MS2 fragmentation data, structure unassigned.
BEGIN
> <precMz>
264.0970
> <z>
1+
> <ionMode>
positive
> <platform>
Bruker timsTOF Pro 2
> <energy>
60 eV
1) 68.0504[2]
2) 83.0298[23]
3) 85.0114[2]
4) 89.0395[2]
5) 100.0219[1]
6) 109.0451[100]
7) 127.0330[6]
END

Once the [M+H]+ adduct is accounted for, M = 264.0970 - 1.0073 = 263.0897 Da.
Accurate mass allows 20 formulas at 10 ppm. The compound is C13H14FN3S (+1.8 ppm, 8 rings plus double bonds).
Annotated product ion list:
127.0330 C5H7N2S+, loss of C8H8FN
109.0451 C7H6F+, loss of C6H9N3S; fluorobenzyl
Matched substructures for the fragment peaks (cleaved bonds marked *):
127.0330 *c1nnc(C2CC2)s1
109.0451 *Cc1ccccc1F
Answer: C13H14FN3S, c1ccc(F)c(CNCc2nnc(C3CC3)s2)c1
